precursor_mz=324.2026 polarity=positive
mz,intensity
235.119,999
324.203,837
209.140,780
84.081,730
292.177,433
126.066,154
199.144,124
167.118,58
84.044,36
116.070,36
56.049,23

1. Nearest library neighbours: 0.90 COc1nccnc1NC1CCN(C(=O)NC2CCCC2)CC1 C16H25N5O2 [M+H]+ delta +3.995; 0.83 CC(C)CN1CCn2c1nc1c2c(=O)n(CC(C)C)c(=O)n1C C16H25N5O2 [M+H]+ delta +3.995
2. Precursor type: [M+H]+
3. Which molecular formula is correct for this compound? C15H25N5O3
4. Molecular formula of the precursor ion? C15H26N5O3+
5. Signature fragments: 84.081 = tetrahydropyridinium (piperidine type)
6. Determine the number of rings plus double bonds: 6
7. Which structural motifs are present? methoxy, urea, piperidine
8. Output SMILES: COCCCNC(=O)N1CCC(Nc2nccnc2OC)CC1
9. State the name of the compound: N-(3-METHOXYPROPYL)-4-[(3-METHOXYPYRAZIN-2-YL)AMINO]PIPERIDINE-1-CARBOXAMIDE
10. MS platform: Orbitrap ID-X
11. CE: NCE 20%
